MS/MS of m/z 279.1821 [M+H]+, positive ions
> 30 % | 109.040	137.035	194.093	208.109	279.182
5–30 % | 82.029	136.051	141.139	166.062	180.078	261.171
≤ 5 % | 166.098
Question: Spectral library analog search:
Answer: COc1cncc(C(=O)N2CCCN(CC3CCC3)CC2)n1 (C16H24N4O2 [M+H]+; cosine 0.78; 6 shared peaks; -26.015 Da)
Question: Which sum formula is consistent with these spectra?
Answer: C14H22N4O2
Question: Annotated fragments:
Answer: 194.093 C9H12N3O2+, 137.035 C6H5N2O2+, 109.040 C5H5N2O+
Question: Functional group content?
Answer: amide; methoxy; tertiary amine; pyrimidine
Question: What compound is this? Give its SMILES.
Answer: CCC1CN(C)CCCN1C(=O)c1ncc(OC)cn1
Question: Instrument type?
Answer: Bruker timsTOF Pro 2
Question: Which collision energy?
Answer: stepped 20/40/60 eV
Question: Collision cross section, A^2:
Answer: 163.5
